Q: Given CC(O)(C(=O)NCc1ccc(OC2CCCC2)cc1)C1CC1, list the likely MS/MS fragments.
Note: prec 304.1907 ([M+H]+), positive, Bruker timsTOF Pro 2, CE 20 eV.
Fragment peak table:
strong (>30%): 107.049 [C7H7O+] 175.113 [C12H15O+] 218.118 [C13H16NO2+] 286.180 [C18H24NO2+]
medium (5-30%): 112.076 [C6H10NO+] 150.056 [C8H8NO2+]
weak (<5%): 236.128 [C13H18NO3+]
CCS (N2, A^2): 172.3
